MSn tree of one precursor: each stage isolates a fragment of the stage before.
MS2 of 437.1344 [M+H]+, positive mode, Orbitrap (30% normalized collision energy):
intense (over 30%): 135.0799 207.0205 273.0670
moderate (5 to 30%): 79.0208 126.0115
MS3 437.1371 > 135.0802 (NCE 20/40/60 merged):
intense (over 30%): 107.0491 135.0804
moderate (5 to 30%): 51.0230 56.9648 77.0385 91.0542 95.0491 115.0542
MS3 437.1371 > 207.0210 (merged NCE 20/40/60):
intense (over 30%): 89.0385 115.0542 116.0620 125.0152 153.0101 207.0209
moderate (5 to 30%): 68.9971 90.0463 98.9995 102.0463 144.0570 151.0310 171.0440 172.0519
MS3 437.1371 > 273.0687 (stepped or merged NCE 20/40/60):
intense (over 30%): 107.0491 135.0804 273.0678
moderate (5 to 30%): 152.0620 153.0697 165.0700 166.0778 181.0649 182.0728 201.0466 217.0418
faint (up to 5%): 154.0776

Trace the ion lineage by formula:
C22H26ClO7+ -(C13H15ClO6)-> C9H11O+
C22H26ClO7+ -(C11H18O5)-> C11H8ClO2+
C22H26ClO7+ -(C6H12O5)-> C16H14ClO2+
FORMULA: C22H25ClO7
CLASS: Benzene and substituted derivatives / Diphenylmethanes
NAME: Ertugliflozin
SMILES: CCOc1ccc(Cc2cc(C34OCC(CO)(O3)C(O)C(O)C4O)ccc2Cl)cc1
